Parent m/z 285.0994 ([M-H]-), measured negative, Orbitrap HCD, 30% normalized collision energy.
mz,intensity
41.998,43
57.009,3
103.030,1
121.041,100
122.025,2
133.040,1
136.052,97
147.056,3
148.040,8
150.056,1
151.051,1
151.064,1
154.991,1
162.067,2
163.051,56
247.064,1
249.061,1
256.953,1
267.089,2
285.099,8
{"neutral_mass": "286.1066", "diagnostic_ions": "41.998 = cyanate", "formula": "C14H14N4O3", "groups": "amide, phenol, alcohol, pyridine", "name": "Pyridoxal isonicotinoyl hydrazone", "smiles": "Cc1ncc(CO)c(C=NNC(=O)c2ccncc2)c1O"}
